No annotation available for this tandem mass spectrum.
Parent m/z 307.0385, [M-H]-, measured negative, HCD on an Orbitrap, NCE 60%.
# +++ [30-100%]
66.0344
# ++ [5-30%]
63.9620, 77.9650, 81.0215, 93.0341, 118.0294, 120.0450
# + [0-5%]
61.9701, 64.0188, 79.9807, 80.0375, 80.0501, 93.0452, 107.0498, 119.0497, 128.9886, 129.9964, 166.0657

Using [M-H]-, the arithmetic 307.0385 + 1.0073 gives 308.0458 Da for M.
Mass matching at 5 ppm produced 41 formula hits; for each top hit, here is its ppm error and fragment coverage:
C8H13ClN6O3S -0.2 ppm, 98%
C8H12F4N2O4S +1.3 ppm, 84%
C14H13FN2OS2 +1.4 ppm, 74%
C11H14F2N2O2S2 -2.3 ppm, 98%
C13H12N2O5S -3.0 ppm, 100%
Fragment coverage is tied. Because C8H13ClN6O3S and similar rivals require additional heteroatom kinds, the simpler C13H12N2O5S is chosen (-3.0 ppm; RDBE 9).
Top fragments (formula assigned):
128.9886 C4H3NO2S-, loss of C9H8NO3
120.0450 C7H6NO-, loss of C6H5NO4S
118.0294 C7H4NO-, loss of C6H7NO4S
93.0341 C6H5O-, loss of C7H6N2O4S
81.0215 C4H3NO-, loss of C9H8NO4S
77.9650 NO2S-, loss of C13H11NO3
66.0344 C4H4N-, loss of C9H7NO5S
63.9620 O2S-, loss of C13H11N2O3
Assigned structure O=C(O)c1cc(S(=O)(=O)NC2COc3ccccc32)c[nH]1; molecular formula C13H12N2O5S.
